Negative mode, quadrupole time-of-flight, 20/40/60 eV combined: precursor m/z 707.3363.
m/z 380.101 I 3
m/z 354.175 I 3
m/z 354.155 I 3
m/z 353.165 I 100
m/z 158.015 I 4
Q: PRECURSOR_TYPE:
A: [2M-H]-
Q: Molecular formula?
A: C16H26N4O3S
Q: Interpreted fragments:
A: 353.165 C16H25N4O3S-
